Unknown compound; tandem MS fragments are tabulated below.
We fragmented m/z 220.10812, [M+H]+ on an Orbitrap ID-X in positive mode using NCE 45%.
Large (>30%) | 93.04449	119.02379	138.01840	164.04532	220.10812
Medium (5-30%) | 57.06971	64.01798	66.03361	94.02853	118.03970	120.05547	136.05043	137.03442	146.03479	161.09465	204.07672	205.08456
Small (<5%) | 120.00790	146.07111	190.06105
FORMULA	C11H13N3O2
SMILES	CC(C)(C)c1nnc2ccc(C(=O)O)cn12
